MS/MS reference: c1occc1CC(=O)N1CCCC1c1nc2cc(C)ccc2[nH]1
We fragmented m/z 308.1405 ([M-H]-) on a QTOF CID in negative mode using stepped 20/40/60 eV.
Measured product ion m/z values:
131.062 24 C8H7N2-
145.077 4 C9H9N2-
156.057 12 C9H6N3-
172.088 12 C10H10N3-
198.104 2 C12H12N3-
200.120 100 C12H14N3-
308.141 6 C18H18N3O2-
CCS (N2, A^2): 177.8
